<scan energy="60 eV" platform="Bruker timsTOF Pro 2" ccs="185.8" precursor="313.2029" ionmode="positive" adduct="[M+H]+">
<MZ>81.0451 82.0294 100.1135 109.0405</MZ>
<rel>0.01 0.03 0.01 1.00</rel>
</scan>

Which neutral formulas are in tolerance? C18H24N4O (+2.0 ppm), C18H32S2 (+3.5 ppm), C10H28N6O3S (+4.0 ppm); 20 CHNOPSFCl formulas within 10 ppm. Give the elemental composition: C18H24N4O. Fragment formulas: 109.0405 C5H5N2O+. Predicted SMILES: n1(C)cc(C(=O)Nc2ccc(CN3CCCCC3C)cc2)cn1.
